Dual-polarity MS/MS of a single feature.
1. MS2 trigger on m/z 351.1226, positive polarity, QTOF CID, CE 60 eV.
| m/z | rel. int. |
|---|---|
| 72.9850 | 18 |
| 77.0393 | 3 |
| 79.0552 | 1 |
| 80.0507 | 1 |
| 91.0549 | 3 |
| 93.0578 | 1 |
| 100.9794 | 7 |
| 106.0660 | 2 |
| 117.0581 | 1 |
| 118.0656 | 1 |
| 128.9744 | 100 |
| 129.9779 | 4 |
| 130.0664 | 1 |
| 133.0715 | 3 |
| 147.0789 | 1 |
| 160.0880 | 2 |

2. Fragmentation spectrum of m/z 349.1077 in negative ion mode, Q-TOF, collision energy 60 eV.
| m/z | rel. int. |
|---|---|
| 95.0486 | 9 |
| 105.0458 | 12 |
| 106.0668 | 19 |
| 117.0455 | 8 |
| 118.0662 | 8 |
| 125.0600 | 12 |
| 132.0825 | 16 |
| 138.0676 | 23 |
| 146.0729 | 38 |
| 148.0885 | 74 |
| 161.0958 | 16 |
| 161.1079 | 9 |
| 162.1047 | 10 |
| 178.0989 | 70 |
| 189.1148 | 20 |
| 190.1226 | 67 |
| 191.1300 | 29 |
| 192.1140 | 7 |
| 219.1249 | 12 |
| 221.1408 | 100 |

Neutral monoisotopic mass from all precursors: 350.1153 from 351.1226 as [M+H]+; 350.1150 from 349.1077 as [M-H]-.
- What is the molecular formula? C16H19ClN4O3
- Fragmentation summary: from the [M+H]+ precursor, 128.9744 C5H2ClO2+; 100.9794 C4H2ClO+; 72.9850 C3H2Cl+
- Structure, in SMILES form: n1c(COC)n[nH]c1C1CN(C(=O)c2ccc(Cl)o2)CC1C1CC1
- Name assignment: 5-[(3R,4R)-1-(5-chlorofuran-2-carbonyl)-4-cyclopropylpyrrolidin-3-yl]-3-(methoxymethyl)-1H-1,2,4-triazole
